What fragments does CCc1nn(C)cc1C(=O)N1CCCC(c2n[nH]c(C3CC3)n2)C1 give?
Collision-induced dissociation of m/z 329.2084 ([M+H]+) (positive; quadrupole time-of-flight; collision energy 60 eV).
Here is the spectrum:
+++ >30%: 137.071 [C7H9N2O+] | ++ 5-30%: 82.028 [C4H4NO+], 82.065 [C5H8N+], 92.049 [C6H6N+], 94.053 [C5H6N2+], 109.076 [C6H9N2+], 122.048
CCS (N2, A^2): 179.0
